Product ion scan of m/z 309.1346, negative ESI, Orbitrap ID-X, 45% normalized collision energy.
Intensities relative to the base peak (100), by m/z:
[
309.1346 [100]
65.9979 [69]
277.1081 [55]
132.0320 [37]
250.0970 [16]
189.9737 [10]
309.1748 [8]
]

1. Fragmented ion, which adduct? [M-H]-
2. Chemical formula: C17H18N4O2
3. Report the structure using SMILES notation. COC(=O)C(C#N)c1nc2ccccc2nc1N1CCCCC1
4. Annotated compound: methyl cyano[3-(1-piperidinyl)-2-quinoxalinyl]acetate
